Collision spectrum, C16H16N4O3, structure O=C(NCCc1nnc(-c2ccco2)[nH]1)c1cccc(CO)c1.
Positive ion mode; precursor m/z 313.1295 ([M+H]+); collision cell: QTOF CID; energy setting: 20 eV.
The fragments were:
89.039	21
135.045	999
162.067	619
266.092	70
277.109	93
295.119	528
313.130	814
CCS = 177.7
